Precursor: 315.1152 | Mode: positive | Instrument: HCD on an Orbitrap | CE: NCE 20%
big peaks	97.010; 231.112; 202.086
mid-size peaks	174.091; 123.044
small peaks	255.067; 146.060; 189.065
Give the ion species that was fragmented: [M+H]+
Mass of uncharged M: 314.1089
List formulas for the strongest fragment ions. 231.112 C13H15N2O2+; 202.086 C12H12NO2+; 174.091 C11H12NO+; 97.010 C5H5S+
Formula: C17H18N2O2S
Please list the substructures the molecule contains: amide; benzene ring; thiophene
Enter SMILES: O=C(Cc1ccc(NC(=O)C2CC2)cc1)NCc1cccs1
